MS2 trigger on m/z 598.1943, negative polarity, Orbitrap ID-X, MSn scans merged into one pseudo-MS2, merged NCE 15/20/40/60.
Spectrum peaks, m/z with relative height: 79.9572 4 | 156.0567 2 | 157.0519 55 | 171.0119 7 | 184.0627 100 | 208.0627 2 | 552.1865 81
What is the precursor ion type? [M+HCOO]-. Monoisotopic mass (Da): 553.1962. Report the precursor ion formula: C27H24F4N9O3-. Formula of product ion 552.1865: C26H22F4N9O-. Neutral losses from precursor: CH2O2 (formic acid from the adduct) to 552.1865. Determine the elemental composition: C26H23F4N9O. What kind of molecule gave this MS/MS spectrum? Pyridinecarboxylic acids and derivatives. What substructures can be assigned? amide; tertiary amine; nitrile; pyridine; piperidine; pyrazole; pyrimidine. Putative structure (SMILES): n1ccc(C(=O)N2CCC(N3CC(CC#N)(n4cc(-c5ncnc6[nH]ccc56)cn4)C3)CC2)c(F)c1C(F)(F)F. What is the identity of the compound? Itacitinib.
